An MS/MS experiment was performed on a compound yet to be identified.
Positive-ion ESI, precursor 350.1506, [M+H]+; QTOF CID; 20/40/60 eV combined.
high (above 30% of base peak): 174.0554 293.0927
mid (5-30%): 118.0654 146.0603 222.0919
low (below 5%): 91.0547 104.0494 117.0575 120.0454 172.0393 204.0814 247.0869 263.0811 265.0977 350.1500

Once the [M+H]+ adduct is accounted for, M = 350.1506 - 1.0073 = 349.1433 Da.
Filtering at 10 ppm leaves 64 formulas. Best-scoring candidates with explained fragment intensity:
C14H25Cl2N5O -0.8 ppm, 82%
C11H21FN7O3P +1.6 ppm, 98%
C20H19N3O3 +2.0 ppm, 98%
C10H17F2N9O3 +3.1 ppm, 60%
Coverage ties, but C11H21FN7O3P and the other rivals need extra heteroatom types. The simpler C20H19N3O3 is right (+2.0 ppm; RDBE 13).
Explained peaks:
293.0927 C17H13N2O3+, loss of C3H7N
222.0919 C15H12NO+, loss of C5H8N2O2
174.0554 C10H8NO2+, loss of C10H12N2O
146.0603 C9H8NO+, loss of C11H12N2O2
118.0654 C8H8N+, loss of C12H12N2O3
Fragment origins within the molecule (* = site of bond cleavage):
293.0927 *C(=O)c1cccc(NC(=O)c2ccc3c(c2)CCC(=O)N3)c1
174.0554 *C(=O)c1ccc2c(c1)CCC(=O)N2
146.0603 *c1ccc2c(c1)CCC(=O)N2
Annotation: C1CC1NC(=O)c1cccc(NC(=O)c2ccc3c(c2)CCC(=O)N3)c1, C20H19N3O3
